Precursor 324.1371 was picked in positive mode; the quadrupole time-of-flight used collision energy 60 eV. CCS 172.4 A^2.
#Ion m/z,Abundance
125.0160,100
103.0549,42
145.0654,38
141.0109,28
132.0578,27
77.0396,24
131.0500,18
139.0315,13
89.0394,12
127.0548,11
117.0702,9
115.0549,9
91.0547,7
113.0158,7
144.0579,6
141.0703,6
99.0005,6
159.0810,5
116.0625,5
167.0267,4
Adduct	[M+H]+
Formula	C17H22ClNO3
Fragments	145.0654 C10H9O+, 141.0109 C7H6ClO+, 139.0315 C8H8Cl+, 131.0500 C9H7O+, 127.0548 C10H7+, 125.0160 C7H6Cl+, 89.0394 C7H5+, 77.0396 C6H5+
Smiles	C1CC1COc1ccc(Cl)cc1CN1CCCC1CC(=O)O
